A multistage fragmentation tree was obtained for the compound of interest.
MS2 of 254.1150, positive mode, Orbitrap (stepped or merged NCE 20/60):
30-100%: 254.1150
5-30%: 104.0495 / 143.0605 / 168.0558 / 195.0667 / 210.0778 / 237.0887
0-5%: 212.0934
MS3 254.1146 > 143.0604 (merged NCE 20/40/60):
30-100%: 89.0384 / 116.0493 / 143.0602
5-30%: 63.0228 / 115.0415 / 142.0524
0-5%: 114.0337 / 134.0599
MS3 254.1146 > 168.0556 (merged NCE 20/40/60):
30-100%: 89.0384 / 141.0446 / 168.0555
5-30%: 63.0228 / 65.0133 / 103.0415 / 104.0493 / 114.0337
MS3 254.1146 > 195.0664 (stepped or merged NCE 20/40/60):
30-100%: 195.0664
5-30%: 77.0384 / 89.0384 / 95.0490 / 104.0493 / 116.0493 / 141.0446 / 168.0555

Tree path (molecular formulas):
C12H12N7+ -(CH5N3)-> C11H7N4+
- The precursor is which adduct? [M+H]+
- Empirical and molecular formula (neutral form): C12H11N7
- Which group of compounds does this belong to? Organoheterocyclic compounds > Pteridines and derivatives
- SMILES: Nc1nc(N)c2nc(-c3ccccc3)c(N)nc2n1
- What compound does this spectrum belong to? triamterene
